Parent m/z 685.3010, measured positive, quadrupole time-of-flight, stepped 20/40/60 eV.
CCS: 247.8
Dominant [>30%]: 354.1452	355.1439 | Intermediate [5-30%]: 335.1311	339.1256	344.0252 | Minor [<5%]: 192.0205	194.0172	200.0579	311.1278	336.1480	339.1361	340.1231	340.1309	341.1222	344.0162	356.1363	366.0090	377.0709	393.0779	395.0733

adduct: [2M+Na]+
neutral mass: 331.1557
formula: C15H18FN7O
smiles: CCCCc1nc(CNc2ccc(F)c(-n3nnnc3C)c2)no1
name: N-[(5-butyl-1,2,4-oxadiazol-3-yl)methyl]-4-fluoro-3-(5-methyl-1H-1,2,3,4-tetrazol-1-yl)aniline
